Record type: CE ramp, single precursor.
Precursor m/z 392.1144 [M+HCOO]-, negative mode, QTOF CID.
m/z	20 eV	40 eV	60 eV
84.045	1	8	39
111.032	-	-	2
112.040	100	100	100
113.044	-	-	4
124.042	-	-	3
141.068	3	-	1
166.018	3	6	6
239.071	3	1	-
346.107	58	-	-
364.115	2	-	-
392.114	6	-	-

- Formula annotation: C16H18ClN5O2
- Suggested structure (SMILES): CNC(=O)C1CC(=O)N(C2CN(c3nc(C)c(C#N)cc3Cl)C2)C1
